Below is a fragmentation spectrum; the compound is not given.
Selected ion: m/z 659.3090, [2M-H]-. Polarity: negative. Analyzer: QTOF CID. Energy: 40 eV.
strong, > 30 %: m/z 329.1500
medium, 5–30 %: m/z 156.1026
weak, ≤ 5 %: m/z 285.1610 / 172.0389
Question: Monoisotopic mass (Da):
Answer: 330.1580
Question: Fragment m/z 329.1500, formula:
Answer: C18H21N2O4-
Question: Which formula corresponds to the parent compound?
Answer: C18H22N2O4
Question: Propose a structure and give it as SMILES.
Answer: O=C(O)CCC1CCCCN1C(=O)CN1Cc2ccccc2C1=O
